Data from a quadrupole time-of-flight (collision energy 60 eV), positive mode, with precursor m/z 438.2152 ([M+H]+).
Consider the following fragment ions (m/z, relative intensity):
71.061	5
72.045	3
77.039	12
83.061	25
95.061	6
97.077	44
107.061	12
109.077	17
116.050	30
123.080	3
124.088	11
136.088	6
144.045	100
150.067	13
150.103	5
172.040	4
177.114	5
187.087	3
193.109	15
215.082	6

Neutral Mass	437.2063
Precursor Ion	C23H28N5O4+
Fragments	193.109 C9H13N4O+, 150.067 C7H8N3O+, 144.045 C9H6NO+, 116.050 C8H6N+, 109.077 C6H9N2+, 107.061 C6H7N2+, 97.077 C5H9N2+, 83.061 C4H7N2+
Diagnostic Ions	77.039 = phenyl
Formula	C23H27N5O4
Rdbe	13
Groups	amide; carbamate; benzene ring; piperazine; imidazole
Smiles	Cn1ccnc1C1CN(C(=O)OC(C)(C)C)CCN1C(=O)c1cc(-c2ccccc2)no1
